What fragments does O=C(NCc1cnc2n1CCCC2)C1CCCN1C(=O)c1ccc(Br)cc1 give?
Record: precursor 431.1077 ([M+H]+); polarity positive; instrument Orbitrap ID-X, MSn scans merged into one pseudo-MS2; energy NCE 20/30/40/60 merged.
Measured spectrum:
54.0339 89 C3H4N+
55.0417 58 C3H5N+
55.0543 111 C4H7+
94.0525 77 C5H6N2+
107.0603 89 C6H7N2+
123.0915 105 C7H11N2+
135.0915 999 C8H11N2+
431.1077 57 C20H24BrN4O2+
